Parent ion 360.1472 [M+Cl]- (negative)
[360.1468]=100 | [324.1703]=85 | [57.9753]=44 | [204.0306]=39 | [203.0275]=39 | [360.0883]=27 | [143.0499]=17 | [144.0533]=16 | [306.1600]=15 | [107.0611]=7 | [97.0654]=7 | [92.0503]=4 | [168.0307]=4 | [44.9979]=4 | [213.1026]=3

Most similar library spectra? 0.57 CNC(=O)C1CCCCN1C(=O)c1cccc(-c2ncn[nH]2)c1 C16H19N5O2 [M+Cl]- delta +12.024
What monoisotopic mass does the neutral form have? 325.1790
What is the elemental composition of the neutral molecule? C19H23N3O2
Can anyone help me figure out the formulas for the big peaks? 324.1703 C19H22N3O2-; 306.1600 C19H20N3O-; 213.1026 C13H13N2O-; 143.0499 C10H7O-; 107.0611 C6H7N2-; 97.0654 C6H9O-; 92.0503 C6H6N-
2D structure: Nc1ccccc1NC(=O)CCCCCC(=O)Nc1ccccc1
Instrument: Orbitrap ID-X
CE: merged NCE 15/20/60
